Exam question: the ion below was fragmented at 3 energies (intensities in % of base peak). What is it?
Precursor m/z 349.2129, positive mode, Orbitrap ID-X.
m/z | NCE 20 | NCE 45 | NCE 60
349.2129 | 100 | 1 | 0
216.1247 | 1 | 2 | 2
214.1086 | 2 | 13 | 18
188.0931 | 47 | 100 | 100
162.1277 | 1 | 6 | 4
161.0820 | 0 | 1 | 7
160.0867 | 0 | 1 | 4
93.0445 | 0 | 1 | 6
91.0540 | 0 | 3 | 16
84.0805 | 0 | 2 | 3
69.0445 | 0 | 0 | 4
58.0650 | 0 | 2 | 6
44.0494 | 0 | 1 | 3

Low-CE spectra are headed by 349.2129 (C20H25N6+); high-CE spectra are headed by 188.0931 (C9H10N5+).
{"adduct": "[M+H]+", "fragments": "214.1086 C11H12N5+, 188.0931 C9H10N5+, 91.0540 C7H7+", "formula": "C20H24N6", "smiles": "c1ccc(CCCN2CCN(c3cc(-n4cccn4)ncn3)CC2)cc1"}
